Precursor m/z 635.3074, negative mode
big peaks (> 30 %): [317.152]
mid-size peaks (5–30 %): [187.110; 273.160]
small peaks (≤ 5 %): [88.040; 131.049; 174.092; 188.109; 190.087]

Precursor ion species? [2M-H]-
What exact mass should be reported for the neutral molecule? 318.1580
Identify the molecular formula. C17H22N2O4
Common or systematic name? 2-{[(4-{bicyclo[4.2.0]octa-1,3,5-triene-7-carbonyl}morpholin-2-yl)methyl](methyl)amino}acetic acid
Deduced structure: CN(CC(=O)O)CC1CN(C(=O)C2Cc3ccccc32)CCO1
Which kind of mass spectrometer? Bruker timsTOF Pro 2
CE: 20/40/60 eV combined
Collision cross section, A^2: 242.4
